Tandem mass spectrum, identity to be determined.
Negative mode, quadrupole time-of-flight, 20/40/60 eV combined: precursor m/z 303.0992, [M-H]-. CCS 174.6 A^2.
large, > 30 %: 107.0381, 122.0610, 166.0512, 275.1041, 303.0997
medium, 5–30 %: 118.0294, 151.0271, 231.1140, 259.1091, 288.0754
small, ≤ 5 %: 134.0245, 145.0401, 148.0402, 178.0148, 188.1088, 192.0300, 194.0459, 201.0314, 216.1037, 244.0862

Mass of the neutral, [M-H]- basis: 303.0992 + 1.0073 = 304.1065 Da
10 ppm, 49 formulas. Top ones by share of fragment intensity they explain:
C15H16N2O5 +1.8 ppm, 100%
C13H18F2N2O2S +2.5 ppm, 100%
C10H17ClN6O3 +4.6 ppm, 98%
C9H17N6O4P +5.2 ppm, 100%
Tied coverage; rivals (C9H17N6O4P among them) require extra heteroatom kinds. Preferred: C15H16N2O5, +1.8 ppm, RDBE 9.
Proposed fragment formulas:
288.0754 C14H12N2O5-, loss of a methyl radical (CH3)
275.1041 C14H15N2O4-, loss of carbon monoxide (CO)
259.1091 C14H15N2O3-, loss of carbon dioxide (CO2)
166.0512 C8H8NO3-, loss of C7H7NO2
122.0610 C7H8NO-, loss of C8H7NO4
118.0294 C7H4NO-, loss of C8H11NO4
107.0381 C6H5NO-, loss of C9H10NO4
Pieces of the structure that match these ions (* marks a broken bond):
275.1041 *c1cc(NC(=O)c2ncoc2C(C)C)ccc1C(=O)O
259.1091 *c1ccc(NC(=O)c2ncoc2C(C)C)cc1OC
166.0512 *Nc1ccc(C(=O)O)c(OC)c1
122.0610 *Nc1ccc(*)c(OC)c1
These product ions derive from COc1cc(NC(=O)c2ncoc2C(C)C)ccc1C(=O)O, molecular formula C15H16N2O5.
Other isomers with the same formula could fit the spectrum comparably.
